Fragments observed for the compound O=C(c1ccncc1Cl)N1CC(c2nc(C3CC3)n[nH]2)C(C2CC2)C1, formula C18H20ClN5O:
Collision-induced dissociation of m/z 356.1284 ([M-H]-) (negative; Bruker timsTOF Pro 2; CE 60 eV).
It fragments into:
>30%: [121.0643]
5-30%: [188.1190; 186.1033; 172.0878; 171.0799; 147.0801; 147.0664; 146.0719; 134.0717]
<5%: [185.0833; 105.0465; 90.0342]
CCS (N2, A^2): 189.1
